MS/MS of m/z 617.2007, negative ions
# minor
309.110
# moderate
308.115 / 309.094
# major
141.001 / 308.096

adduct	[2M-H]-
formula	C15H19NO4S
fragments	308.096 C15H18NO4S-, 141.001 C6H5O2S-
groups	carboxylic acid, sulfonamide, benzene ring, pyrrolidine
smiles	O=C(O)C1CC2CCCCC2N1S(=O)(=O)c1ccccc1
instrument	Bruker timsTOF Pro 2
collision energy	20/40/60 eV combined
ccs	233.8
